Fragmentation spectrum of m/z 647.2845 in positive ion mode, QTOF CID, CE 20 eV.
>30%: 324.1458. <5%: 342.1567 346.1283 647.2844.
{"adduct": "[2M+H]+", "formula": "C17H17N5O2", "fragments": "324.1458 C17H18N5O2+"}
